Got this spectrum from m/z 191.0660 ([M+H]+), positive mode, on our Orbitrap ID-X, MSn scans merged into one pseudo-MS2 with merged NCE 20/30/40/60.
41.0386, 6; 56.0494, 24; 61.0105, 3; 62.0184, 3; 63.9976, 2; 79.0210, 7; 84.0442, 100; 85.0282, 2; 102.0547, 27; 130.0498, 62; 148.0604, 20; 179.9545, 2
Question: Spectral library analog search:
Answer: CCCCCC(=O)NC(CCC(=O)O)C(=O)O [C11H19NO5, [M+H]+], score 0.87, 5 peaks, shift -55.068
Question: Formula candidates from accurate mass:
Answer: C6H10N2O5 (-1.3 ppm), C9H15ClS (+2.2 ppm), C12H8F2 (-3.6 ppm)
Question: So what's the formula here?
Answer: C6H10N2O5
Question: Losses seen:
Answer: CHNO (isocyanic acid) to 148.0604
Question: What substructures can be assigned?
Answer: carboxylic acid, urea
Question: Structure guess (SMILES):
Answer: NC(=O)NC(CCC(=O)O)C(=O)O
Question: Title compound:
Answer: Carglumic acid
